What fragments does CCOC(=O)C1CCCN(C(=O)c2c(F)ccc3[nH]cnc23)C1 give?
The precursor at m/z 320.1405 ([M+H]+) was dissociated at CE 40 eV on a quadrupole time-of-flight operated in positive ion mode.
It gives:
high, >30% at m/z 163.0304 [C8H4FN2O+].
mid, 5-30% at m/z 135.0356 [C7H4FN2+].
low, <5% at m/z 181.0409.
Collision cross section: 171.2
